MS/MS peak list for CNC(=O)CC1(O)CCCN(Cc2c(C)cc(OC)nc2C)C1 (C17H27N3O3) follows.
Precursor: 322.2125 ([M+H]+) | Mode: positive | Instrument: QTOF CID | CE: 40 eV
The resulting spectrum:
mz,intensity,formula
150.092,100,C9H12NO+
122.097,18,C8H12N+
107.073,6,C7H9N+
Ion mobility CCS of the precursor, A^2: 176.1
